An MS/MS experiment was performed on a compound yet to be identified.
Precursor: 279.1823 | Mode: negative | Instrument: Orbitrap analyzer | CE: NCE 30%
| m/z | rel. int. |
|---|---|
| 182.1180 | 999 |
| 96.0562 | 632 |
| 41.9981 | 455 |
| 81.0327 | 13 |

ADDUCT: [M-H]-
PRECURSOR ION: C14H23N4O2-
FORMULA: C14H24N4O2
GROUPS: alcohol; urea; pyrazole
SMILES: Cn1nccc1NC(=O)NC(C)(CO)C1CCCCC1
